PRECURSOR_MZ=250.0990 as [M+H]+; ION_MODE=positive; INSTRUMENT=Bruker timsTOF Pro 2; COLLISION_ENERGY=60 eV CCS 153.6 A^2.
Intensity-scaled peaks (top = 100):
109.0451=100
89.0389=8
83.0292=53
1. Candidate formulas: C12H12FN3O2 (+1.5 ppm), C10H17FNO3P (-5.2 ppm), C12H15N3OS (-7.5 ppm), C6H14F3N3O4 (-7.7 ppm); 14 CHNOPSFCl formulas within 10 ppm
2. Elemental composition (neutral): C12H12FN3O2
3. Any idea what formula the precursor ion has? C12H13FN3O2+
4. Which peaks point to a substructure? 109.0451 = fluorobenzyl
5. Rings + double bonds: 8
6. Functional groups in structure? carboxylic acid, benzene ring, aryl fluoride
7. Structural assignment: CCc1c(C(=O)O)nnn1Cc1ccc(F)cc1
